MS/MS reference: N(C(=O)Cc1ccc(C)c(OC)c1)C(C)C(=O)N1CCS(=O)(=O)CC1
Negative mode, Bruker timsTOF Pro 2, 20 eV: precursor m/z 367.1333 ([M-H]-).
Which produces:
113.0360, int 83 [C4H5N2O2-]
113.0703, int 42 [C5H9N2O-]
161.0589, int 46 [C10H9O2-]
249.1240, int 999 [C13H17N2O3-]
275.1415, int 276 [C15H19N2O3-]
367.1342, int 26 [C17H23N2O5S-]
